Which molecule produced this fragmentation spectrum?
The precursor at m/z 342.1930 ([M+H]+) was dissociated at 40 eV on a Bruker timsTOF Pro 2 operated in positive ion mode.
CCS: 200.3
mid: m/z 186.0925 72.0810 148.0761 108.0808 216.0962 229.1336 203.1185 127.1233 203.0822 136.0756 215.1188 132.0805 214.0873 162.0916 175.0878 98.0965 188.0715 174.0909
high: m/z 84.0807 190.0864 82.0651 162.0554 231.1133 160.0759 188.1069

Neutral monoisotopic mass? 341.1852. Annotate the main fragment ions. 162.0554 C9H8NO2+; 160.0759 C10H10NO+; 148.0761 C9H10NO+; 136.0756 C8H10NO+; 108.0808 C7H10N+; 84.0807 C5H10N+; 82.0651 C5H8N+; 72.0810 C4H10N+. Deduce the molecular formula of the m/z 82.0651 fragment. C5H8N+. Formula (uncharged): C18H23N5O2. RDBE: 10. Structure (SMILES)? Cc1c(C(=O)Nc2ccc3c(c2)CCCO3)nnn1C1CCNCC1. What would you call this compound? N-(3,4-dihydro-2H-1-benzopyran-6-yl)-5-methyl-1-(piperidin-4-yl)-1H-1,2,3-triazole-4-carboxamide.
